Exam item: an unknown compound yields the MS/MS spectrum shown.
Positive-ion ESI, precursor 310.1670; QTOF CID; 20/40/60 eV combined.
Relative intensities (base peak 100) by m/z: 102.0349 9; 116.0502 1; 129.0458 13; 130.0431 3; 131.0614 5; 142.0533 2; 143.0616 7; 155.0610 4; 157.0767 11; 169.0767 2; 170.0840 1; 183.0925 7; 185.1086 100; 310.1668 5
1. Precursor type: [M+H]+
2. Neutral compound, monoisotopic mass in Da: 309.1590
3. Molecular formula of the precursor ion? C17H20N5O+
4. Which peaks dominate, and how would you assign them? 185.1086 C12H13N2+; 157.0767 C10H9N2+; 129.0458 C8H5N2+
5. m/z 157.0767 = C10H9N2+
6. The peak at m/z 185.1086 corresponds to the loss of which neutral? C5H7N3O
7. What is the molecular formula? C17H19N5O
8. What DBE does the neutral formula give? 11
9. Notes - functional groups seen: amide; aniline nitrogen; nitrile; benzene ring; piperidine; pyrazole
10. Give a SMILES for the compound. CNC(=O)c1ccn(C2CCCN(c3ccc(C#N)cc3)C2)n1
